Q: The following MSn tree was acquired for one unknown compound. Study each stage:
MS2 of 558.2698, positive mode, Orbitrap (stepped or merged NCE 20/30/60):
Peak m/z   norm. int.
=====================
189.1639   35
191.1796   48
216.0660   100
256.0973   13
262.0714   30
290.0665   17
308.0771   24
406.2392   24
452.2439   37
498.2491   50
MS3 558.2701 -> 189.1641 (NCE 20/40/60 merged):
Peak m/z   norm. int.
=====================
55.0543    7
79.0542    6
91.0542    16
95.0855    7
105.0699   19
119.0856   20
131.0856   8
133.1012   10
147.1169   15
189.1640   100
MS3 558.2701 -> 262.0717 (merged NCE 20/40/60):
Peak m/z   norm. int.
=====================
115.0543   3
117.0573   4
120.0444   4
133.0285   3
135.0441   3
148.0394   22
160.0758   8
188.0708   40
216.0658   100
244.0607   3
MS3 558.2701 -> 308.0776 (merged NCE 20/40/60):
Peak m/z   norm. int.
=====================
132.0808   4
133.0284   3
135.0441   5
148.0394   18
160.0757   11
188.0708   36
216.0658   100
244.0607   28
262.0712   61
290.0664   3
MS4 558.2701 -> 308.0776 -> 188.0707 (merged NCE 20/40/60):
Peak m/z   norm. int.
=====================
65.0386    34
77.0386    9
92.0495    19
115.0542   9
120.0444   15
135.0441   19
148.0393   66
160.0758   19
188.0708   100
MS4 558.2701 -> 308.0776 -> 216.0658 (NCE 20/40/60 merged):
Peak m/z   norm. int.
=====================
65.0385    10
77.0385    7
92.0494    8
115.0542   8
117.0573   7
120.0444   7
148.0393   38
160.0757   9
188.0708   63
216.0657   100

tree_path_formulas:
C30H40NO9+ -(C16H19NO9)-> C14H21+
C30H40NO9+ -(C17H28O4)-> C13H12NO5+
C30H40NO9+ -(C16H26O2)-> C14H14NO7+ -(C3H4O5)-> C11H10NO2+
C30H40NO9+ -(C16H26O2)-> C14H14NO7+ -(C2H4O4)-> C12H10NO3+
adduct: [M+H]+
formula: C30H39NO9
smiles: CC(=O)OC1CCC2(C)C(CCC(C)C23Cc2c(O)cc4c(c2O3)CN(C(CCC(=O)O)C(=O)O)C4=O)C1(C)C
